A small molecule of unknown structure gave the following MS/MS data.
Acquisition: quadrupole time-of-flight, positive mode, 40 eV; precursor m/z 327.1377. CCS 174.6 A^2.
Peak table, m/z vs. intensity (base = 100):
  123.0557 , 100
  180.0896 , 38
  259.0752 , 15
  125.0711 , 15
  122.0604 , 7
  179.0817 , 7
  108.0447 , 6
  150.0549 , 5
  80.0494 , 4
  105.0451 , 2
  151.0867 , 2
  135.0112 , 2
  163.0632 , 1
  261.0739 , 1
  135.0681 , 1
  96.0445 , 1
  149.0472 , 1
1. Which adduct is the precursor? [M+H]+
2. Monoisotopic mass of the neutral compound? 326.1300
3. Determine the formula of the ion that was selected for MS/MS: C15H23N2O4S+
4. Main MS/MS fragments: 259.0752 C10H15N2O4S+; 180.0896 C9H12N2O2+; 123.0557 C6H7N2O+
5. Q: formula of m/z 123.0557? C6H7N2O+
6. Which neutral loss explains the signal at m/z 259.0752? C5H8
7. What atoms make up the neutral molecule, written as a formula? C15H22N2O4S
8. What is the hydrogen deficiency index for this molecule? 6
9. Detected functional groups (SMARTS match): amide; pyridine
10. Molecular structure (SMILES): CS(=O)(=O)C(C)C(=O)NCc1ccnc(OC2CCCC2)c1
